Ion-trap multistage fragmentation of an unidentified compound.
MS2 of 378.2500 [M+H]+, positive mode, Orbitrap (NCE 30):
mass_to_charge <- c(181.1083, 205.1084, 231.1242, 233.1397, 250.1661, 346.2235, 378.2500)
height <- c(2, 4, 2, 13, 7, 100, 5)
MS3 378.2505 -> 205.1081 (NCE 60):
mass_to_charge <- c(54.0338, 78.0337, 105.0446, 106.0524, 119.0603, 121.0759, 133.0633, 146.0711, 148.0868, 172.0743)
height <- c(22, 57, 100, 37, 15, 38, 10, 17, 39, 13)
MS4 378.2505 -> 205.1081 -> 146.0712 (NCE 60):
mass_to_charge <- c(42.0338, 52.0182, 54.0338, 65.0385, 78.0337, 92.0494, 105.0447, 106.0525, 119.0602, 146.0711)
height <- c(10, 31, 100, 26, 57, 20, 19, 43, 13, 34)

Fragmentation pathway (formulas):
C19H32N5O3+ -(C9H19NO2)-> C10H13N4O+ -(C2H5NO)-> C8H8N3+
What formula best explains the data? C19H31N5O3. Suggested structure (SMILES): CNC(=O)c1nc(C)c(C)c(N2CCC(NCC3(OC)CCOCC3)C2)n1. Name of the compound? 4-[(3R)-3-{[(4-methoxyoxan-4-yl)methyl]amino}pyrrolidin-1-yl]-N,5,6-trimethylpyrimidine-2-carboxamide.
